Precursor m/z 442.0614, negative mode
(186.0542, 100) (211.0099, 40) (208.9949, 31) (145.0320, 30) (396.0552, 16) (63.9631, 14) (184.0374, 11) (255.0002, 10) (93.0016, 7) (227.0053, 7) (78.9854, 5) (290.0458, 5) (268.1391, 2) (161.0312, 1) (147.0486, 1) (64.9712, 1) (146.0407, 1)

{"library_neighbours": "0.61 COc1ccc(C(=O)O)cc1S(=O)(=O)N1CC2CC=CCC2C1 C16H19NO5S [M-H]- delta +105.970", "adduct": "[M+HCOO]-", "candidate_formulas": "C15H18F3NO4S2 (+0.7 ppm), C10H20ClNO13 (+2.2 ppm), C15H13F2N5O4S (-6.1 ppm), C15H19ClF3N3S2 (-7.3 ppm), C18H21ClNO3PS (-9.1 ppm); 198 CHNOPSFCl formulas within 10 ppm", "formula": "C15H18F3NO4S2", "precursor_ion": "C16H19F3NO6S2-", "fragments": "396.0552 C15H17F3NO4S2-; 211.0099 C6H11O4S2-; 208.9949 C6H9O4S2-; 186.0542 C9H7F3N-; 184.0374 C9H5F3N-; 93.0016 C2H5O2S-; 78.9854 CH3O2S-; 63.9631 O2S-", "rdbe": "6", "smiles": "O=S1(=O)CCCC(CS(=O)(=O)N2CCc3c2cccc3C(F)(F)F)C1", "instrument": "Bruker timsTOF Pro 2", "collision_energy": "40 eV", "ccs": "190.1"}
